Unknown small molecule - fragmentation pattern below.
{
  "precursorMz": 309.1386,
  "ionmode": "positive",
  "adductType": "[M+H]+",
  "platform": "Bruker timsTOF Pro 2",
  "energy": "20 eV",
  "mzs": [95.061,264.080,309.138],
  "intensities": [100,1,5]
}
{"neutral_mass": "308.1307", "precursor_ion": "C14H21N4O2S+", "fragments": "95.061 C5H7N2+", "formula": "C14H20N4O2S", "rdbe": "7", "groups": "secondary amine; sulfonamide; benzene ring; pyrazole", "name": "N,N-dimethyl-2-({[(1-methyl-1H-pyrazol-4-yl)methyl]amino}methyl)benzene-1-sulfonamide", "smiles": "CN(C)S(=O)(=O)c1ccccc1CNCc1cnn(C)c1"}
